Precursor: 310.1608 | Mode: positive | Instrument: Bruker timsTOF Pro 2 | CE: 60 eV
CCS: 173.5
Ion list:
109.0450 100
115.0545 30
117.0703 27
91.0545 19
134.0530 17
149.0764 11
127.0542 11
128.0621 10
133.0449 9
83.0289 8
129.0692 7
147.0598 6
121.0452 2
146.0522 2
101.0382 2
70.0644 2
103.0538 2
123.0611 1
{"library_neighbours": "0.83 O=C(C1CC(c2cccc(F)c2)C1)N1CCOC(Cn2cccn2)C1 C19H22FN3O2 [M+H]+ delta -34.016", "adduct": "[M+H-NH3]+", "candidate_formulas": "C17H24F2N2O2 (-1.6 ppm), C20H23FN2O (+1.9 ppm), C13H28FN2O4P (+9.2 ppm); 30 CHNOPSFCl formulas within 10 ppm", "formula": "C20H23FN2O", "fragments": "117.0703 C9H9+; 115.0545 C9H7+; 109.0450 C7H6F+", "groups": "amide; primary amine; benzene ring; pyrrolidine; aryl fluoride", "name": "4-amino-1-[2-(4-fluorophenyl)pyrrolidin-1-yl]-4-phenylbutan-1-one", "smiles": "NC(CCC(=O)N1CCCC1c1ccc(F)cc1)c1ccccc1"}
